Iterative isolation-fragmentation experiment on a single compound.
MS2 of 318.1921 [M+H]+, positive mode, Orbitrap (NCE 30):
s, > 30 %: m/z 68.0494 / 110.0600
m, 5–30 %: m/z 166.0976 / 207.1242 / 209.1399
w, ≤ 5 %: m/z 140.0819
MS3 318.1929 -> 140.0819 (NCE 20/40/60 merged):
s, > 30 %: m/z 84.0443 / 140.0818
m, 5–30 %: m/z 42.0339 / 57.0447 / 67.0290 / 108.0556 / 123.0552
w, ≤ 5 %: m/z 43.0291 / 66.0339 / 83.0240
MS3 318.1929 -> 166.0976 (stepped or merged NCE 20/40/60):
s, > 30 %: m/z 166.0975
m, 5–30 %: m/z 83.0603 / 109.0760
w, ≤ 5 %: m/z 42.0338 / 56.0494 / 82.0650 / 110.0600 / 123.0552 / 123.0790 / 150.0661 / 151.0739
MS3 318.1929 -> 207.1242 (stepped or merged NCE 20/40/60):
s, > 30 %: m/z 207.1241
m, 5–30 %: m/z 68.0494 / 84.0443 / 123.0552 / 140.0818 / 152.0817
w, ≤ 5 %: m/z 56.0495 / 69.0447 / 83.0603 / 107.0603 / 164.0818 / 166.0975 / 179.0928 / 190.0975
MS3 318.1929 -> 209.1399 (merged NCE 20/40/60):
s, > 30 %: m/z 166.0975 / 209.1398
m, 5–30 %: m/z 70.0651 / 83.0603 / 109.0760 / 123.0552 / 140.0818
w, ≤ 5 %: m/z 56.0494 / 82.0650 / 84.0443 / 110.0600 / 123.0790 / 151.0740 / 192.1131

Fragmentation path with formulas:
C16H24N5O2+ -(C10H14N2O)-> C6H10N3O+
C16H24N5O2+ -(C8H12N2O)-> C8H12N3O+
C16H24N5O2+ -(C6H9NO)-> C10H15N4O+
C16H24N5O2+ -(C6H7NO)-> C10H17N4O+
MolecularFormula:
C16H23N5O2
Structure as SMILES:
N1(c2nc(C)cc(OC)n2)CCN(Cc2c(C)noc2C)CC1
